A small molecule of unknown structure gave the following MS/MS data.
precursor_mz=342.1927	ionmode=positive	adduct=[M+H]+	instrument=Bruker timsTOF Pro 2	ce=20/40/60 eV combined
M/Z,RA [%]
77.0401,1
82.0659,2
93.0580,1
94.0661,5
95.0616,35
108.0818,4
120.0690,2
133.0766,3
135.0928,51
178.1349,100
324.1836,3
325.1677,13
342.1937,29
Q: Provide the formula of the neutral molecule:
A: C18H23N5O2
Q: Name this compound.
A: 2-(2-{3-[(1-methyl-1H-pyrazol-4-yl)methyl]pyrrolidin-1-yl}acetamido)benzamide
Q: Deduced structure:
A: Cn1cc(CC2CCN(CC(=O)Nc3ccccc3C(N)=O)C2)cn1
